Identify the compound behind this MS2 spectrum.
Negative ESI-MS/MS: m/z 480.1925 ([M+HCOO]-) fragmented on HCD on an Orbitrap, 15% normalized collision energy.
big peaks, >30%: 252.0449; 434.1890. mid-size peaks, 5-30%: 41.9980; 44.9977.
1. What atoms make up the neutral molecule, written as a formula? C20H29N5O4S
2. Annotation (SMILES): CN(CCNC(=O)c1nnc(-c2ccc(S(=O)(=O)N(C)C)cc2)o1)C1CCCCC1
3. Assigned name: N-{2-[CYCLOHEXYL(METHYL)AMINO]ETHYL}-5-[4-(DIMETHYLSULFAMOYL)PHENYL]-1,3,4-OXADIAZOLE-2-CARBOXAMIDE
